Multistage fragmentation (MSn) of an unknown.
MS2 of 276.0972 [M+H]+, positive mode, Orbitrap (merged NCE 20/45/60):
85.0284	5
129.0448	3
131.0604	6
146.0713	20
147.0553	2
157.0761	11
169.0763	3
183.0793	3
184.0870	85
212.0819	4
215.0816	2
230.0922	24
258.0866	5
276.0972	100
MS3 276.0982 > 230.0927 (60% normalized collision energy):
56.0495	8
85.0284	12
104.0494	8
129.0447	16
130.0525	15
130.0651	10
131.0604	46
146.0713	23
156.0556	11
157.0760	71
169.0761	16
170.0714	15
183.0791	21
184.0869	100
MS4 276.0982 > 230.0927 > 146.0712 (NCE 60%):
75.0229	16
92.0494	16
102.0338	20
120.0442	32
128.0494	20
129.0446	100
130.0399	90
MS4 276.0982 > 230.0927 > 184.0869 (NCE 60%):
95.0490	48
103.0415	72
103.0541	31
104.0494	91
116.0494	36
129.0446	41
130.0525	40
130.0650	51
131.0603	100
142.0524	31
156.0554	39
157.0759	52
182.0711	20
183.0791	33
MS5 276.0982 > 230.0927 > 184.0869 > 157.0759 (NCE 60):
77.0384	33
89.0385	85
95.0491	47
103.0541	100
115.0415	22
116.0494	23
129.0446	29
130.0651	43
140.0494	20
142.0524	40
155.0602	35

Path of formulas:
C13H14N3O4+ -(CH2O2)-> C12H12N3O2+ -(C4H4O2)-> C8H8N3+
C13H14N3O4+ -(CH2O2)-> C12H12N3O2+ -(CH2O2)-> C11H10N3+ -(CHN)-> C10H9N2+
FORMULA: C13H13N3O4
SMILES: OC(=O)CCC(Nc1ncnc2ccccc12)C(=O)O
